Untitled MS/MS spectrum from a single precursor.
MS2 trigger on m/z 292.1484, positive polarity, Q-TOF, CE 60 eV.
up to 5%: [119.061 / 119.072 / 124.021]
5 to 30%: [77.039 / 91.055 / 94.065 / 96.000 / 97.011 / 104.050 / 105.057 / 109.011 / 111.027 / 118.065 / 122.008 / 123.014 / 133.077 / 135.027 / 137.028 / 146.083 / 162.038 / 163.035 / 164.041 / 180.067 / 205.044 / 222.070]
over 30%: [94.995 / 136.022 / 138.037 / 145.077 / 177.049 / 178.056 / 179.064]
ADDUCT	[M+H]+
FORMULA	C15H21N3OS
SMILES	CCC(CC)NC(=O)c1sc2nc(C)nc(C)c2c1C
